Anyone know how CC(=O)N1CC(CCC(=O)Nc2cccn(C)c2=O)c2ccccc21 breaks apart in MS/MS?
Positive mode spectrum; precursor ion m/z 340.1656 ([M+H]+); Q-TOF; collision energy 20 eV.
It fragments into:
m/z,Rel. Int.,label
125.072,1.00,C6H9N2O+
130.066,0.15,C9H8N+
172.077,0.17,C11H10NO+
174.092,0.39,C11H12NO+
216.102,0.16,C13H14NO2+
298.156,0.07,C17H20N3O2+
322.155,0.12,C19H20N3O2+
340.166,0.42,C19H22N3O3+
